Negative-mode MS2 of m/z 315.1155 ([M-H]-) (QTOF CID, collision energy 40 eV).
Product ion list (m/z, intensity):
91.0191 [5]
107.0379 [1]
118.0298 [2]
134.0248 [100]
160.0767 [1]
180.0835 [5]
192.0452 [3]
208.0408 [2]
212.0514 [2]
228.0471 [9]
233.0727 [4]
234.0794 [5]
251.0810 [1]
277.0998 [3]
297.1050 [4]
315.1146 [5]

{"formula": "C17H17FN2O3", "smiles": "O=C(Nc1ccccc1O)c1ccc(N2CCOCC2)c(F)c1"}
